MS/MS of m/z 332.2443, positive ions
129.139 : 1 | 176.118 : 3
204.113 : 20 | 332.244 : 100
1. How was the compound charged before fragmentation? [M+H]+
2. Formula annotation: C18H29N5O
3. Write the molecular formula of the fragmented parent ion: C18H30N5O+
4. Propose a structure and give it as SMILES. CCCN1CCN(C(=O)C2CCCN(c3nccc(C)n3)C2)CC1
5. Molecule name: 4-METHYL-2-[3-(4-PROPYLPIPERAZINE-1-CARBONYL)PIPERIDIN-1-YL]PYRIMIDINE
6. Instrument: Orbitrap ID-X
7. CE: NCE 20
